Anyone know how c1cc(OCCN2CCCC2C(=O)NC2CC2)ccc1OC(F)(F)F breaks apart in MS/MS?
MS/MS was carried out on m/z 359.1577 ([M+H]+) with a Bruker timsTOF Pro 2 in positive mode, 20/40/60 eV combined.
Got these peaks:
> 30 %: 274.1057	359.1582. 5–30 %: 96.0812	97.0889. ≤ 5 %: 82.0657	91.0546	205.0479.
CCS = 182.8
